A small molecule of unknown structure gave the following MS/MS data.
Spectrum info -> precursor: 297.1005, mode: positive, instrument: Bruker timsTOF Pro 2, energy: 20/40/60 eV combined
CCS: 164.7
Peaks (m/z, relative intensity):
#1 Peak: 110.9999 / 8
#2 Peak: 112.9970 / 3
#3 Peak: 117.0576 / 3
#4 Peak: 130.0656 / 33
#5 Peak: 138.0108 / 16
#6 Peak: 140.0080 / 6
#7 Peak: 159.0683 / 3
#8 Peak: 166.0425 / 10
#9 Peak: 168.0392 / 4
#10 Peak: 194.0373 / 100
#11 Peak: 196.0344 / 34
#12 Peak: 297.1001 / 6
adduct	[M+H]+
formula	C14H17ClN2O3
smiles	CC(C)(O)C(=O)NC1CC(=O)N(c2ccccc2Cl)C1
